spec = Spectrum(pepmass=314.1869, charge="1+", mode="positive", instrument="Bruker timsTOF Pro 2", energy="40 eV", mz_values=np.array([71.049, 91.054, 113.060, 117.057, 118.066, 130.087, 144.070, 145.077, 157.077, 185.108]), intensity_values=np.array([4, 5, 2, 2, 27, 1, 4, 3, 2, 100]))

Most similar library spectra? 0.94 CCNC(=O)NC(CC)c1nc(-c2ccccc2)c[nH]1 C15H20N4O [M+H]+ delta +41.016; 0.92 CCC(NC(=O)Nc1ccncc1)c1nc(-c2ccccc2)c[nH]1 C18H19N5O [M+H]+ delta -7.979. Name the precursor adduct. [M+H]+. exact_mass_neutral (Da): 313.1790. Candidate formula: C18H23N3O2. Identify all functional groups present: amide; benzene ring; imidazole. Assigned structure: CCC(NC(=O)CC1CCCO1)c1nc(-c2ccccc2)c[nH]1.
